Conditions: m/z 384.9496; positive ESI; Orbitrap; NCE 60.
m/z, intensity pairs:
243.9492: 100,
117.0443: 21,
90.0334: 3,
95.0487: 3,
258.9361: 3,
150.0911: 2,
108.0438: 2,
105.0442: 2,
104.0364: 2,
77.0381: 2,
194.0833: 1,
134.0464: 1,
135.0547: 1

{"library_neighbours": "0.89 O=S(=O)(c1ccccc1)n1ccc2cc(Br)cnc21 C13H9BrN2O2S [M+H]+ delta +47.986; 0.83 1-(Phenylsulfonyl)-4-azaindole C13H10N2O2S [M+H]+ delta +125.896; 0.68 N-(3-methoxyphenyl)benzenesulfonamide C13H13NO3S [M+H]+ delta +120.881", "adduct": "[M+H]+", "formula": "C13H9IN2O2S", "fragments": "243.9492 C7H5IN2+, 117.0443 C7H5N2+", "smiles": "Ic1cc2cccnc2n1S(=O)(=O)c1ccccc1"}
